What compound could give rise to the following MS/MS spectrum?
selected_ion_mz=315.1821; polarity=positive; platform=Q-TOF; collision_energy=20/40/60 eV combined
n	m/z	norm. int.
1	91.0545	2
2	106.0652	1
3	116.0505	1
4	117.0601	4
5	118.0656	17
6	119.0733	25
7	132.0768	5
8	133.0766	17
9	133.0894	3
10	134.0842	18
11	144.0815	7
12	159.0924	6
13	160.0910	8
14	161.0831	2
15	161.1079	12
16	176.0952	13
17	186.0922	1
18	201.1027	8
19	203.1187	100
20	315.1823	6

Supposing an [M+H]+ ion, M works out to 315.1821 - 1.0073 = 314.1748 Da.
For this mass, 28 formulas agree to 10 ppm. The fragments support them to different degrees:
C17H22N4O2 +1.7 ppm, 95%
C12H23ClN8 +4.5 ppm, 87%
C10H19FN10O +6.7 ppm, 93%
Result: C17H22N4O2 (+1.7 ppm, RDBE 9). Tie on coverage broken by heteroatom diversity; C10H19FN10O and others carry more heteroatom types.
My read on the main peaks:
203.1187 C12H15N2O+, loss of C5H8N2O
134.0842 C8H10N2+, loss of C9H13N2O2
133.0766 C8H9N2+, loss of C9H14N2O2
119.0733 C8H9N+, loss of C9H14N3O2
118.0656 C8H8N+, loss of C9H15N3O2
Give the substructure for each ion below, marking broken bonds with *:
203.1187 *C(C)Nc1ccc2c(c1)CCN2C(C)=O
134.0842 *Nc1ccc2c(c1)CCN2*
133.0766 *Nc1ccc2c(c1)CCN2*
119.0733 *c1ccc2c(c1)CCN2*
Our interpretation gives 1-[5-({1-[3-(propan-2-yl)-1,2,4-oxadiazol-5-yl]ethyl}amino)-2,3-dihydro-1H-indol-1-yl]ethan-1-one (C17H22N4O2): CC(=O)N1CCc2cc(NC(C)c3nc(C(C)C)no3)ccc21
